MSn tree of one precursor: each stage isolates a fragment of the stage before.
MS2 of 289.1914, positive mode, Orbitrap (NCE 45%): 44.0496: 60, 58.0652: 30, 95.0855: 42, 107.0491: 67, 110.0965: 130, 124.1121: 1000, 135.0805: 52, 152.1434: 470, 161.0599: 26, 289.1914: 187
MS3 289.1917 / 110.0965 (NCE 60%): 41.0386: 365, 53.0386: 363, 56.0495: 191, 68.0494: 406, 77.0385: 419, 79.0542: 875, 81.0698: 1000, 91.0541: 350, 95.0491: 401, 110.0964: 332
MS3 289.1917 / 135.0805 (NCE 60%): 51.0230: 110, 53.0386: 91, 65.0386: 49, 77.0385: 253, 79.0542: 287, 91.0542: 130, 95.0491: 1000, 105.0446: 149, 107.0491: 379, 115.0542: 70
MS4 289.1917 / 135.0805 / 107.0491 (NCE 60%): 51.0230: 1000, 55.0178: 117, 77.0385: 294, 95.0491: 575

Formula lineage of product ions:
C17H25N2O2+, minus C10H13NO2 gives C7H12N+
C17H25N2O2+, minus C8H14N2O gives C9H11O+, minus C2H4 gives C7H7O+
Ion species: [M+H]+. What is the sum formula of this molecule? C17H24N2O2. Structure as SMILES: NC(=O)c1ccc(OCCCN2CC3CCCC3C2)cc1.
